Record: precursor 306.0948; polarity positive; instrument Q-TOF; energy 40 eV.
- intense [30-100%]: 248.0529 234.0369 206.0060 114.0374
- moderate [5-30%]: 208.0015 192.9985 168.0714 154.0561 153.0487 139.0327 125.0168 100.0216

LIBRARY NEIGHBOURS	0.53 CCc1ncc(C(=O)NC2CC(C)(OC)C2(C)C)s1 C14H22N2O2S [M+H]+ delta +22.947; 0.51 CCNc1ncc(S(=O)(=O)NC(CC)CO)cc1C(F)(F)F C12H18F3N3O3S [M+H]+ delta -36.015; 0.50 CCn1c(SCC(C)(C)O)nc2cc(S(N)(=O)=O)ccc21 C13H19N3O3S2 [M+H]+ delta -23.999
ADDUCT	[M+H]+
FORMULA	C11H19N3O3S2
PRECURSOR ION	C11H20N3O3S2+
FRAGMENTS	248.0529 C8H14N3O2S2+; 234.0369 C7H12N3O2S2+; 206.0060 C5H8N3O2S2+; 168.0714 C8H12N2S+; 154.0561 C7H10N2S+; 153.0487 C7H9N2S+; 100.0216 C4H6NS+
GROUPS	alcohol; sulfonamide; thiazole
SMILES	Cc1nc(N(CCCCO)C2CC2)sc1S(N)(=O)=O
